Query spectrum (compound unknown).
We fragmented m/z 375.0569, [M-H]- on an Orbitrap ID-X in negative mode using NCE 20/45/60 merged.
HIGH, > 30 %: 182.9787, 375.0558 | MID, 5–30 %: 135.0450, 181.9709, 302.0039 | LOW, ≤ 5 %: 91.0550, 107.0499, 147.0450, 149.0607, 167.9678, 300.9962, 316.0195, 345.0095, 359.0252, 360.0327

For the [M-H]- case the neutral comes to 375.0569 + 1.0073 = 376.0642 Da.
Accurate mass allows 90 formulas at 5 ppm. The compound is C18H17ClN2O3S (-1.8 ppm, 11 rings plus double bonds).
Main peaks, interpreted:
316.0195 C16H11ClNO2S-, loss of C2H5NO
182.9787 C7H4ClN2S-, loss of C11H12O3
181.9709 C7H3ClN2S-, loss of C11H13O3
135.0450 C8H7O2-, loss of C10H9ClN2OS
107.0499 C7H7O-, loss of C11H9ClN2O2S
To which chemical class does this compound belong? Methoxybenzenes
In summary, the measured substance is s1c(NC(=O)CCc2ccc(OC)c(OC)c2)nc2ccc(Cl)cc12, of composition C18H17ClN2O3S.
